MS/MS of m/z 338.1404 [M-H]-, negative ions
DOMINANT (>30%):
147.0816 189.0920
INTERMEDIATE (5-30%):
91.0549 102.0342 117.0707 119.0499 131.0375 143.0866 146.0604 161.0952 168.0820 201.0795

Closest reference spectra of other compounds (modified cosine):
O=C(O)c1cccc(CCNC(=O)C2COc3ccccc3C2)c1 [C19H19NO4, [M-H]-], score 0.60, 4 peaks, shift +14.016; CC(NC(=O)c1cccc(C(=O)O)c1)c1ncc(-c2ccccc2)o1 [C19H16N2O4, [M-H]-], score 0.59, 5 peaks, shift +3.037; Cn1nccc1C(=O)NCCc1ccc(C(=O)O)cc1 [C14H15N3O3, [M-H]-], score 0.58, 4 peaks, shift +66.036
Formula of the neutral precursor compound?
C20H21NO4
What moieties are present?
carboxylic acid, amide, benzene ring
Compound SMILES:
O=C(O)CN(Cc1ccccc1)C(=O)c1cccc(C2CCOC2)c1
Instrument:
Bruker timsTOF Pro 2
Collision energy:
40 eV
CCS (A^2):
185.9
